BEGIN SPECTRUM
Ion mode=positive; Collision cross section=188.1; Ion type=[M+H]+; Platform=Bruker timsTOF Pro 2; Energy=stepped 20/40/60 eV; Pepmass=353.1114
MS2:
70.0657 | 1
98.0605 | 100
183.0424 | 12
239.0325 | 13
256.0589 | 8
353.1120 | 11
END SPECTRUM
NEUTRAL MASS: 352.1035
PRECURSOR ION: C17H16F3N2O3+
FRAGMENTS: 239.0325 C12H6F3O2+, 183.0424 C10H6F3+, 98.0605 C5H8NO+
FORMULA: C17H15F3N2O3
RDBE: 10
GROUPS: amide; lactam; benzene ring; furan; trifluoromethyl
SMILES: CN1CC(NC(=O)c2ccc(-c3cccc(C(F)(F)F)c3)o2)CC1=O
